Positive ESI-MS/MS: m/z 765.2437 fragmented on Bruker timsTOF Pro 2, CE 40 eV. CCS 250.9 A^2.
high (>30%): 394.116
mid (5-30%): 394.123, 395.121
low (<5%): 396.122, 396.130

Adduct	[2M+Na]+
Formula	C19H18FN3O4
Rdbe	12
